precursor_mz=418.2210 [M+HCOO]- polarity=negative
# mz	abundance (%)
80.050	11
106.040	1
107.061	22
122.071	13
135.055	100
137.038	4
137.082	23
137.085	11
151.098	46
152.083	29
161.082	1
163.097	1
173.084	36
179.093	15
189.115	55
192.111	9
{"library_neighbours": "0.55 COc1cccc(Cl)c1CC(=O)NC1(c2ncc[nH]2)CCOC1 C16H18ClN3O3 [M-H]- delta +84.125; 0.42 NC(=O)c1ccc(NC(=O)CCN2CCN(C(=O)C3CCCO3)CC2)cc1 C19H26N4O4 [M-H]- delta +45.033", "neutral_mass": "373.2226", "candidate_formulas": "C18H27N7O2 (+0.5 ppm), C15H28FN7O3 (-2.6 ppm), C15H33F2N3O3S (+4.6 ppm), C18H29F6N (+6.4 ppm), C10H28FN9O5 (+8.2 ppm); 39 CHNOPSFCl formulas within 10 ppm", "formula": "C18H27N7O2", "precursor_ion": "C19H28N7O4-", "rdbe": "9", "smiles": "CN(C)c1cc(N2CC(O)CC2CNC(=O)CCc2nccn2C)ncn1", "instrument": "Bruker timsTOF Pro 2", "collision_energy": "60 eV", "ccs": "215.7"}
